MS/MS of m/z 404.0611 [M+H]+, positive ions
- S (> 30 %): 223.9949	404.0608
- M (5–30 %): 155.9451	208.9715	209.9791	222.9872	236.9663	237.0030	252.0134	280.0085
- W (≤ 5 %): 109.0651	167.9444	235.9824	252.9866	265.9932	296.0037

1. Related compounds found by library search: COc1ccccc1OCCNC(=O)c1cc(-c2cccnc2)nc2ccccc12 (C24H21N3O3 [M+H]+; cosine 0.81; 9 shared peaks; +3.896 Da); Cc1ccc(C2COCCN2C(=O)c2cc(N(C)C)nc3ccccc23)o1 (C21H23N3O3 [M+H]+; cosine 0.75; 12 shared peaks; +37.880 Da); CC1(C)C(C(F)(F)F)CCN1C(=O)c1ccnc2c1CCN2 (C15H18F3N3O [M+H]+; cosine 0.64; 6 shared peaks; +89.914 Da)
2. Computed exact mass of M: 403.0532
3. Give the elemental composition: C18H18BrN3O3
4. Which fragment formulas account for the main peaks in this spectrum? 280.0085 C11H11BrN3O+, 236.9663 C9H6BrN2O+, 208.9715 C8H6BrN2+
5. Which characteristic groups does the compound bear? amide; pyridine; morpholine; furan; imidazole; aryl bromide
6. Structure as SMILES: Cc1ccc(C2COCCN2C(=O)c2c(C)nc3ccc(Br)cn23)o1
7. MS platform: Bruker timsTOF Pro 2
8. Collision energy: stepped 20/40/60 eV
9. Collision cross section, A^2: 181.1
